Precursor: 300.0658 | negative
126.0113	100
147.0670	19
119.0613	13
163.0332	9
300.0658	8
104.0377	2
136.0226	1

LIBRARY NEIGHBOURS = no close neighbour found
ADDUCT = [M-H]-
NEUTRAL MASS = 301.0730
CANDIDATE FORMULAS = C14H12ClN5O (+0.1 ppm), C8H13F2N3O7 (+3.1 ppm), C11H13ClFN5O2 (-3.7 ppm), C9H12ClF4N5 (+4.5 ppm); 25 CHNOPSFCl formulas within 5 ppm
FORMULA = C14H12ClN5O
SMILES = Cn1nnc2cc(NC(=O)Nc3ccc(Cl)cc3)ccc21
INSTRUMENT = Orbitrap ID-X, MSn scans merged into one pseudo-MS2
COLLISION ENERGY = NCE 15/20/40/60 merged
